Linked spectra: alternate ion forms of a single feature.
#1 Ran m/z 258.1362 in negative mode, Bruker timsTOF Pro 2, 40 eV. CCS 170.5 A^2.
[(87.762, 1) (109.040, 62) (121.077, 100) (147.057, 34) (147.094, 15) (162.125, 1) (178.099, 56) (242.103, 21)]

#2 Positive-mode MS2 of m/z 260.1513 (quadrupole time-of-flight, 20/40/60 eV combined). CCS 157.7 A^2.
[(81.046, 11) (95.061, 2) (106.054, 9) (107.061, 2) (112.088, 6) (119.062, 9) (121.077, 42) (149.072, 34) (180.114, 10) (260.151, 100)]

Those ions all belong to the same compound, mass 259.1435 from 258.1362 as [M-H]-, 259.1440 from 260.1513 as [M+H]+.
1. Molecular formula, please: C13H17N5O
2. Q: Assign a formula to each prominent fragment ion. from the [M+H]+ precursor, 180.114 C9H14N3O+; 149.072 C8H9N2O+; 121.077 C7H9N2+; 106.054 C6H6N2+; 81.046 C4H5N2+
3. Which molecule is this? N-[(1H-imidazol-2-yl)methyl]-N-methyl-5H,6H,7H,8H-imidazo[1,2-a]pyridine-5-carboxamide
4. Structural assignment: CN(Cc1ncc[nH]1)C(=O)C1CCCc2nccn21
